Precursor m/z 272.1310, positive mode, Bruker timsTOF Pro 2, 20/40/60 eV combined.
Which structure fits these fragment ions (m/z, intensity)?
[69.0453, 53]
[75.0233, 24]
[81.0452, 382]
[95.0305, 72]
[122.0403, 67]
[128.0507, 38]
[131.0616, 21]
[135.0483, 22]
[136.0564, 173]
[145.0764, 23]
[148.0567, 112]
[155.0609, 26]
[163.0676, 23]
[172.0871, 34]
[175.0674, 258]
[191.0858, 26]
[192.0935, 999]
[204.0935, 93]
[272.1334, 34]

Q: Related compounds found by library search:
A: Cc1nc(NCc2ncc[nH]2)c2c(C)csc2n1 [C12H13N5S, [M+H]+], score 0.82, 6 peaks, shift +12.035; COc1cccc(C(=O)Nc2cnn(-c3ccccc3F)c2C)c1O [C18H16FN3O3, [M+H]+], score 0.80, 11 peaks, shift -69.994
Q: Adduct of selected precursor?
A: [M+H]+
Q: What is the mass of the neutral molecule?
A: 271.1233
Q: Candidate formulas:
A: C14H14FN5 (+1.5 ppm), C13H21NO3S (-1.8 ppm), C7H22N5O2PS (+2.0 ppm), C10H23Cl2N3O (+7.0 ppm); 18 CHNOPSFCl formulas within 10 ppm
Q: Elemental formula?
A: C14H14FN5
Q: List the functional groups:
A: benzene ring; imidazole; pyrazole; aryl fluoride
Q: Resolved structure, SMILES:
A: Cc1c(NCc2ncc[nH]2)cnn1-c1ccccc1F
